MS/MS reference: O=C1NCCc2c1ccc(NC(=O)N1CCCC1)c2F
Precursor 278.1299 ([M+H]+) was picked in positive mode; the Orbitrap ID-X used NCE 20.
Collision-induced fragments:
207.057;1000 <C10H8FN2O2+>,278.130;769 <C14H17FN3O2+>,72.081;326 <C4H10N+>,98.060;82 <C5H8NO+>
